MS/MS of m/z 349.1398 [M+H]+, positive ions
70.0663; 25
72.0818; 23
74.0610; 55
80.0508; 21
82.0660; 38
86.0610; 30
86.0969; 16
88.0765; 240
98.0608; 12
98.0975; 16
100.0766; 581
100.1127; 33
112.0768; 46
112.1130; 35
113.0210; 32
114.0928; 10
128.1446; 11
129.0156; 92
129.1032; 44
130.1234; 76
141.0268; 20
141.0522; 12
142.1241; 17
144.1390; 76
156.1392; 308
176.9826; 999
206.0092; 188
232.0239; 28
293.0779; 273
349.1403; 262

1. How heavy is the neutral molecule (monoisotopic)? 348.1319
2. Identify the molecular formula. C15H22F2N2O3S
3. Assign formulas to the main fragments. 293.0779 C11H15F2N2O3S+; 206.0092 C7H6F2NO2S+; 176.9826 C6H3F2O2S+; 156.1392 C9H18NO+; 144.1390 C8H18NO+; 130.1234 C7H16NO+; 100.0766 C5H10NO+; 88.0765 C4H10NO+
4. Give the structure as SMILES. CC(C)CN1CCOC(CNS(=O)(=O)c2c(F)cccc2F)C1
5. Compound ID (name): 2,6-difluoro-N-{[4-(2-methylpropyl)morpholin-2-yl]methyl}benzene-1-sulfonamide
6. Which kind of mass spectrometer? Bruker timsTOF Pro 2
7. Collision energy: 40 eV
8. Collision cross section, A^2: 179.8
